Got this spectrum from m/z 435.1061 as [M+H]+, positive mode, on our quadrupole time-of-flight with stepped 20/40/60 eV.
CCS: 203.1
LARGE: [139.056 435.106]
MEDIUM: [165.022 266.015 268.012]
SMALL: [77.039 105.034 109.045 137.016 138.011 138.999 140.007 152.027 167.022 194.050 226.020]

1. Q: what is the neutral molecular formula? C20H20ClFN4O2S
2. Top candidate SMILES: COc1ccc(CN(C)C(=O)CSc2nnc(-c3ccccc3Cl)n2C)cc1F
